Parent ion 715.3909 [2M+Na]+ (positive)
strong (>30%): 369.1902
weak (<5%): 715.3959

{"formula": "C18H26N4O3", "instrument": "Bruker timsTOF Pro 2", "collision_energy": "20 eV", "ccs": "258.9"}
